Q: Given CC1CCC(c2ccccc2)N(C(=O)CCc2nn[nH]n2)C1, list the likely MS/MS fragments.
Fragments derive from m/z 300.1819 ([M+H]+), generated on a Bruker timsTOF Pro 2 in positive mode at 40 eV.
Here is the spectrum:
> 30 %:
117.0704 [C9H9+]; 91.0547 [C7H7+]; 125.0462 [C4H5N4O+]
5–30 %:
115.0546 [C9H7+]; 176.1443 [C12H18N+]; 159.1171 [C12H15+]; 105.0707 [C8H9+]
